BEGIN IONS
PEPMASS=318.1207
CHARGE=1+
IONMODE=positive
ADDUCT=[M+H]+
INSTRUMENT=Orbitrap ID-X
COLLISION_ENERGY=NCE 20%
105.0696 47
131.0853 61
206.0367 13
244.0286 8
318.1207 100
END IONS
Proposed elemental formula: C17H14F3N3
Fragment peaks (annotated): 131.0853 C10H11+, 105.0696 C8H9+
